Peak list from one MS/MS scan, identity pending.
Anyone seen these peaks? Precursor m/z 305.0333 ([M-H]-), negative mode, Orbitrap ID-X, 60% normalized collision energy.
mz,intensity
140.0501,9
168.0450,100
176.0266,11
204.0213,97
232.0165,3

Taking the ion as [M-H]-, the neutral mass is 305.0333 + 1.0073 = 306.0406 Da.
Searched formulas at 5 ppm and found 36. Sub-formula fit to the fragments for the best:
C13H11N2O5P +0.1 ppm, 100%
C14H11ClN2O4 -0.5 ppm, 100%
C12H7FN4O5 +1.7 ppm, 100%
C10H9F3N4O2S +2.4 ppm, 100%
On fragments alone C14H11ClN2O4 and C13H11N2O5P are a draw. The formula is C14H11ClN2O4 (-0.5 ppm, RDBE 10).
Proposed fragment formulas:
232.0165 C12H7ClNO2-, loss of C2H3NO2
204.0213 C11H7ClNO-, loss of C3H3NO3
176.0266 C10H7ClN-, loss of C4H3NO4
168.0450 C11H6NO-, loss of C3H4ClNO3
140.0501 C10H6N-, loss of C4H4ClNO4
Fragmentation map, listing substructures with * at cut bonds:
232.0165 *C(=O)c1ncc(-c2cccc(Cl)c2)cc1O
204.0213 *c1ncc(-c2cccc(Cl)c2)cc1O
168.0450 *c1cccc(-c2cnc(*)c(O)c2)c1
The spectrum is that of Vadadustat, C14H11ClN2O4, SMILES O=C(O)CNC(=O)c1ncc(-c2cccc(Cl)c2)cc1O.
